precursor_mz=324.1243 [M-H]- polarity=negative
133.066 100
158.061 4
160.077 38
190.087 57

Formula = C19H19NO4
Smiles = CN(Cc1ccc(C(=O)O)cc1)C(=O)C1COc2ccccc2C1
Name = 4-{[1-(3,4-dihydro-2H-1-benzopyran-3-yl)-N-methylformamido]methyl}benzoic acid
Instrument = Bruker timsTOF Pro 2
Collision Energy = 40 eV
Ccs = 201.9
